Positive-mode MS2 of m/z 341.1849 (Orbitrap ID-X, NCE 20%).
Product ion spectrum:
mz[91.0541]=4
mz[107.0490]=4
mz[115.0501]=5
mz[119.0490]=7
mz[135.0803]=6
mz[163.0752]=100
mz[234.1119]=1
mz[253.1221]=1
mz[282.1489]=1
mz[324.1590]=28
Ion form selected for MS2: [M+H]+. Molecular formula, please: C20H24N2O3. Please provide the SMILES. CCCOc1ccccc1C(=O)N(CCC(N)=O)Cc1ccccc1. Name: N-(3-amino-3-oxopropyl)-N-benzyl-2-propoxybenzamide.
